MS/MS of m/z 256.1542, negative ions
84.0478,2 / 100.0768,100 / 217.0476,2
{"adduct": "[M-H]-", "neutral_mass": "257.1627", "candidate_formulas": "C14H24FNS (+0.5 ppm), C13H23NO4 (-4.8 ppm), C14H21F2NO (+9.2 ppm), C14H19N5 (-10.0 ppm); 6 CHNOPSFCl formulas within 10 ppm", "formula": "C13H23NO4", "smiles": "C1COCC1CC(CNC(=O)C(C)(C)C)C(=O)O", "instrument": "Bruker timsTOF Pro 2", "collision_energy": "60 eV", "ccs": "167.3"}
